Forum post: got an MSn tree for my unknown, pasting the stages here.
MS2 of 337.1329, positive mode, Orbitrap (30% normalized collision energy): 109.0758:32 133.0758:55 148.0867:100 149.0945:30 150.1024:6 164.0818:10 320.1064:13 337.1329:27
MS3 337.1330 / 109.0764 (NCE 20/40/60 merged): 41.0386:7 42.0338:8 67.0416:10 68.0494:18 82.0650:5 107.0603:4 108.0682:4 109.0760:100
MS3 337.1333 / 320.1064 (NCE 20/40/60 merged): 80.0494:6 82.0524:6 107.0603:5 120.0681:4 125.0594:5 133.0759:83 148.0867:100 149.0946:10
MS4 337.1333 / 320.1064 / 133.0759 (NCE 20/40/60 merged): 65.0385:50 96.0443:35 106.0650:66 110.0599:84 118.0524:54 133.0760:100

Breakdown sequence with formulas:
C15H21N4O3S+, minus C9H12N2O3S gives C6H9N2+
C15H21N4O3S+, minus H3N gives C15H18N3O3S+, minus C7H9NO3S gives C8H9N2+
Which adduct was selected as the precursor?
[M+H]+
Formula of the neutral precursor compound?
C15H20N4O3S
Structure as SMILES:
COc1cccc(S(=O)(=O)N2CC(N)C(c3cn(C)cn3)C2)c1
